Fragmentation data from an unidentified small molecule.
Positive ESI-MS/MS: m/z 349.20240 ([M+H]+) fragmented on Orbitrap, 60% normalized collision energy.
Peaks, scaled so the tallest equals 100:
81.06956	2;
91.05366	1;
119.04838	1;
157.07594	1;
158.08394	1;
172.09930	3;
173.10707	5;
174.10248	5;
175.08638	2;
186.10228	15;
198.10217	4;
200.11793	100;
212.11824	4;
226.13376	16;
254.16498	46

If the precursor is [M+H]+, then M = 349.20240 - 1.0073 = 348.1951 Da.
Mass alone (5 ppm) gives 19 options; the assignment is C21H24N4O, error +0.3 ppm, RDBE 12.
Which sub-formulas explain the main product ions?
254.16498 C16H20N3+, loss of C5H5NO
226.13376 C14H16N3+, loss of C7H9NO
212.11824 C13H14N3+, loss of C8H11NO
200.11793 C12H14N3+, loss of C9H11NO
198.10217 C12H12N3+, loss of C9H13NO
186.10228 C11H12N3+, loss of C10H13NO
174.10248 C10H12N3+, loss of C11H13NO
173.10707 C11H13N2+, loss of C10H12N2O
172.09930 C11H12N2+, loss of C10H13N2O
Substructures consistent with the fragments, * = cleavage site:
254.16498 *CC1CCCN(c2ccc3c(C)cc(C)nc3n2)C1
174.10248 *N(*)c1ccc2c(C)cc(C)nc2n1
Solution: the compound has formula C21H24N4O and SMILES Cc1cc(C)c2ccc(N3CCCC(COc4ccncc4)C3)nc2n1.
